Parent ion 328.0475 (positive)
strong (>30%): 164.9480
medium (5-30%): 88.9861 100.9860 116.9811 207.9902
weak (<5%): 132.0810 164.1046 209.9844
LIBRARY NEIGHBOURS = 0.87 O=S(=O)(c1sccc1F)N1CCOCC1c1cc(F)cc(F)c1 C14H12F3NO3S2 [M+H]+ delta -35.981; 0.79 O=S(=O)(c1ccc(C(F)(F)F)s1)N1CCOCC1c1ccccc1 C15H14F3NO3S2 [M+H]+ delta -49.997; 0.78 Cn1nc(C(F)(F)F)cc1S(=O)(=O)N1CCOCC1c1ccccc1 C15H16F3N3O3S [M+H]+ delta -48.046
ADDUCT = [M+H]+
NEUTRAL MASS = 327.0399
FORMULA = C14H14FNO3S2
NAME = 4-[(3-fluorothiophen-2-yl)sulfonyl]-3-phenylmorpholine
SMILES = O=S(=O)(c1sccc1F)N1CCOCC1c1ccccc1
INSTRUMENT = Bruker timsTOF Pro 2
COLLISION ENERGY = 40 eV
CCS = 158.4
